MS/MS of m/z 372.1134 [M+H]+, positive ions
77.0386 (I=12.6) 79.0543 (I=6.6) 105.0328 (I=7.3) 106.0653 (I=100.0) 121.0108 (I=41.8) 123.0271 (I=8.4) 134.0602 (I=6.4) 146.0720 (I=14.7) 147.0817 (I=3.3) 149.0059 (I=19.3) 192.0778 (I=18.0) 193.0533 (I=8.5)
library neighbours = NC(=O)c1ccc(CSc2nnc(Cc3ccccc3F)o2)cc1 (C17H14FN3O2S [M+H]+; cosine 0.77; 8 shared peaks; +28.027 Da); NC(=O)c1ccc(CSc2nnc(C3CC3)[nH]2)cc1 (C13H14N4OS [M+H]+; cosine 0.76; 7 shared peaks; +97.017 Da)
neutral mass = 371.1052
formula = C17H17N5O3S
precursor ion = C17H18N5O3S+
smiles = c1cc(CSc2nc3nc(C)c(CC(=O)O)c(C)n3n2)ccc1C(N)=O
instrument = Bruker timsTOF Pro 2
collision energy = 60 eV
ccs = 177.7
